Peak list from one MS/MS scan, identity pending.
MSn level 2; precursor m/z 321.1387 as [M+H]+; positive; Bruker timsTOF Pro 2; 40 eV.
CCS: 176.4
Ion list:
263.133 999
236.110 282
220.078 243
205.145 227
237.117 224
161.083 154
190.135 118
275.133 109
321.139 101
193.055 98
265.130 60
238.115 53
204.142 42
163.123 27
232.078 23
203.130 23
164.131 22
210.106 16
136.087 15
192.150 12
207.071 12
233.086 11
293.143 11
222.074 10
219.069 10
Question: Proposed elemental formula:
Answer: C15H20N4O2S
Question: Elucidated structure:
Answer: CCCCc1c(C)nc2nc(SC3CCOC3=O)nn2c1C
Question: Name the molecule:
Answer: 3-({6-butyl-5,7-dimethyl-[1,2,4]triazolo[1,5-a]pyrimidin-2-yl}sulfanyl)oxolan-2-one
